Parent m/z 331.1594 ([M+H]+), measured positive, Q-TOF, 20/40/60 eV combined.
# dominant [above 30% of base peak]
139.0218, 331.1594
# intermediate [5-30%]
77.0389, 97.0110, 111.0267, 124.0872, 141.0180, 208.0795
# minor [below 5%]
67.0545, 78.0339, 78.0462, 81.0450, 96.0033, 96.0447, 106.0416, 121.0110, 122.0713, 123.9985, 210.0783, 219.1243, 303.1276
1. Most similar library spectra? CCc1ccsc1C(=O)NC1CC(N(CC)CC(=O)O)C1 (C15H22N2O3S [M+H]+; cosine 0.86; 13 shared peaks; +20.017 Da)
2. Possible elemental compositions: C12H25F2N2O4P (+0.4 ppm), C17H22N4OS (+2.1 ppm), C13H27FO6S (+2.7 ppm), C15H27N2O2PS (-2.9 ppm), C11H22ClF3N6 (-7.7 ppm); 45 CHNOPSFCl formulas within 10 ppm
3. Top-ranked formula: C17H22N4OS
4. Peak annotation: 208.0795 C11H14NOS+, 139.0218 C7H7OS+, 111.0267 C6H7S+
5. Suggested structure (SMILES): CCc1ccsc1C(=O)N1CCC(N(C)Cc2ncccn2)C1
